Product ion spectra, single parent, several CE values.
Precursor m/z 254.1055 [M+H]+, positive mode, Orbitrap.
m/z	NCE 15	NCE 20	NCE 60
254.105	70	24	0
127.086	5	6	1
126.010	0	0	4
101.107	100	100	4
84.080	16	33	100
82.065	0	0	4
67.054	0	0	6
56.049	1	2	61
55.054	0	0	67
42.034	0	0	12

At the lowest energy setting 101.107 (C5H13N2+) is the base peak; at the highest, 84.080 (C5H10N+) is.
{"fragments": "101.107 C5H13N2+, 84.080 C5H10N+, 56.049 C3H6N+, 55.054 C4H7+, 42.034 C2H4N+", "formula": "C12H16ClN3O", "smiles": "O=C(Nc1cccc(Cl)c1)NC1CCNCC1"}
